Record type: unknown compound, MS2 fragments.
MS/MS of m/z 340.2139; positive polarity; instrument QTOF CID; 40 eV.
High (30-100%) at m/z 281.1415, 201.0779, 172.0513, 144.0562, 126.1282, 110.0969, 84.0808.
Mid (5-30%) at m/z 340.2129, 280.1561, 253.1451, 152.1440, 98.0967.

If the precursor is [M+H]+, then M = 340.2139 - 1.0073 = 339.2066 Da.
Within 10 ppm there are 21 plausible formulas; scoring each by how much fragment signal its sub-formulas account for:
C11H27ClFN9 +1.3 ppm, 69%
C19H25N5O +2.1 ppm, 100%
C17H30N3O2P -2.8 ppm, 64%
C19H33NS2 +3.5 ppm, 60%
C14H25F4N5 +5.9 ppm, 77%
Final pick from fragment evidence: C19H25N5O, at +2.1 ppm, RDBE 10.
Annotated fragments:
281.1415 C16H17N4O+, loss of C3H9N
201.0779 C10H9N4O+, loss of C9H17N
172.0513 C9H6N3O+, loss of C10H20N2
144.0562 C8H6N3+, loss of C11H20N2O
126.1282 C8H16N+, loss of C11H10N4O
110.0969 C7H12N+, loss of C12H14N4O
84.0808 C5H10N+, loss of C14H16N4O
Fragmentation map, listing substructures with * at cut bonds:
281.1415 *C1CCC(*)CN(C(=O)c2cc(-n3cccn3)ccn2)CC1
172.0513 *C(=O)c1cc(-n2cccn2)ccn1
144.0562 *c1cc(-n2cccn2)ccn1
110.0969 *C1CCC(*)N1C(C)C
Note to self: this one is CC(C)N1C2CCC1CN(C(=O)c1cc(-n3cccn3)ccn1)CC2, C19H25N5O.
